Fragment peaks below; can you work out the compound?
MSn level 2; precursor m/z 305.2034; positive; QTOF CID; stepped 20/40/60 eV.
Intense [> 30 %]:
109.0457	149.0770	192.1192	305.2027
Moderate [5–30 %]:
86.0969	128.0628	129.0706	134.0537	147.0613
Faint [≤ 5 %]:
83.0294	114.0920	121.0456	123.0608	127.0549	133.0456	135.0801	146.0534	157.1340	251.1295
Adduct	[M+H]+
Neutral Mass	304.1951
Fragments	192.1192 C12H15FN+, 149.0770 C10H10F+, 147.0613 C10H8F+, 134.0537 C9H7F+, 133.0456 C9H6F+, 121.0456 C8H6F+, 109.0457 C7H6F+, 86.0969 C5H12N+
Formula	C18H25FN2O
Smiles	CC(NC1CC(c2ccccc2F)C1)C(=O)N1CCCCC1
